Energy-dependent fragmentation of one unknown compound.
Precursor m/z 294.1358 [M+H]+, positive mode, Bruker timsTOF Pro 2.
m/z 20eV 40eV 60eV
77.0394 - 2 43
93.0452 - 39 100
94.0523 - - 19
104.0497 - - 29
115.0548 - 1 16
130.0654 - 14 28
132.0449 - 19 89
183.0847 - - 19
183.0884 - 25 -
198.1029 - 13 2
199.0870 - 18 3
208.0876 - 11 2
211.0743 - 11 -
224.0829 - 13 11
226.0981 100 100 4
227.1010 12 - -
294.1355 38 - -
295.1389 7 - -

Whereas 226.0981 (C13H12N3O+) is the most intense fragment under gentle conditions, 93.0452 (C5H5N2+) prevails under harsh ones.
Formula: C16H15N5O
Smiles: Cc1cnc(C(=O)Nc2cccc(Cn3ccnc3)c2)cn1
